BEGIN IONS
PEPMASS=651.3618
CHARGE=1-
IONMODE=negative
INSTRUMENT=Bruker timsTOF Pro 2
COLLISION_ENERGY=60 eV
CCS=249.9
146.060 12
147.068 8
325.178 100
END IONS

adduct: [2M-H]-
neutral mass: 326.1855
formula: C17H22N6O
name: 3-cyclopropyl-5-({[(2S,3R)-2-(1-ethyl-1H-pyrazol-4-yl)oxolan-3-yl]methyl}amino)-1H-pyrazole-4-carbonitrile
smiles: CCn1cc(C2OCCC2CNc2[nH]nc(C3CC3)c2C#N)cn1
